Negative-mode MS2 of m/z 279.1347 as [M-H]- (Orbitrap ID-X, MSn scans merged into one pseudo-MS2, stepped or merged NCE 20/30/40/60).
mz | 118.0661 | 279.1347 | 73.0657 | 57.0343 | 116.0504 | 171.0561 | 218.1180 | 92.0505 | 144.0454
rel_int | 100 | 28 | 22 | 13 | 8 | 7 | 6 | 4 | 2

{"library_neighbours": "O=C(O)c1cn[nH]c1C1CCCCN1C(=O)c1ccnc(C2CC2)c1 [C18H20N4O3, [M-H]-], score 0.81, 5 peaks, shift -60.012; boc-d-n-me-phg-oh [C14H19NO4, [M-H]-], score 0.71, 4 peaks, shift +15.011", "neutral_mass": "280.1423", "formula": "C14H20N2O4", "fragments": "171.0561 C10H7N2O-; 118.0661 C8H8N-; 116.0504 C8H6N-; 73.0657 C4H9O-; 57.0343 C3H5O-", "smiles": "CC(C)(C)OC(=O)Nc1ccc(C(N)CC(=O)O)cc1"}
